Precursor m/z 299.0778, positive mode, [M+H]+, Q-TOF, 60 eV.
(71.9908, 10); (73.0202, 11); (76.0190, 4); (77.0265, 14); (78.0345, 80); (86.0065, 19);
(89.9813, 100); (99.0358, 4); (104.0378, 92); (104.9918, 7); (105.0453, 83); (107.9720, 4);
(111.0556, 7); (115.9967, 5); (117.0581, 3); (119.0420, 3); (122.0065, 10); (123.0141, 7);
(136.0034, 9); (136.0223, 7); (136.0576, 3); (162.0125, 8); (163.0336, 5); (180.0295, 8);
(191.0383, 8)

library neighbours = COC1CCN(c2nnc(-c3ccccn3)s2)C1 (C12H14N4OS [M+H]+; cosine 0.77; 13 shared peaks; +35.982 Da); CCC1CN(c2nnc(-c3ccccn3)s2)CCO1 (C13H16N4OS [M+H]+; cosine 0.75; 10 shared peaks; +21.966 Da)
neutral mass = 298.0700
candidate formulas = C12H12F2N4OS (+1.8 ppm), C9H19ClN4OS2 (+5.5 ppm), C13H14O8 (+5.6 ppm); 48 CHNOPSFCl formulas within 10 ppm
formula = C12H12F2N4OS
fragments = 191.0383 C8H7N4S+, 162.0125 C7H4N3S+, 136.0576 C5H8F2NO+
smiles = FC(F)C1CN(c2nnc(-c3ccccn3)s2)CCO1
name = 2-(difluoromethyl)-4-[5-(pyridin-2-yl)-1,3,4-thiadiazol-2-yl]morpholine
